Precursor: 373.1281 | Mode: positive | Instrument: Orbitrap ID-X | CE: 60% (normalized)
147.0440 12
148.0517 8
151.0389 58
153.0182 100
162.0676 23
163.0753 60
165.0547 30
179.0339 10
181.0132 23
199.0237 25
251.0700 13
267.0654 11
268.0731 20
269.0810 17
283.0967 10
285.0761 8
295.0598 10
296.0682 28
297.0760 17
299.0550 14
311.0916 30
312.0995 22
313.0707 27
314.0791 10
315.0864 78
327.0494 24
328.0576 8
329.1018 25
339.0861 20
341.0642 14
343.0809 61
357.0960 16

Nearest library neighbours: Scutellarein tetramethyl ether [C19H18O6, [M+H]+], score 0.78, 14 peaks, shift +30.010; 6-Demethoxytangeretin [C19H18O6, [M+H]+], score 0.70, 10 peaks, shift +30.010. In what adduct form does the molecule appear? [M+H]+. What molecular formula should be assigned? C20H20O7. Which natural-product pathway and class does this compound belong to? Shikimates and Phenylpropanoids; Flavonoids. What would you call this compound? Sinensetin. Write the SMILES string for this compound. COc1ccc(-c2cc(=O)c3c(OC)c(OC)c(OC)cc3o2)cc1OC.
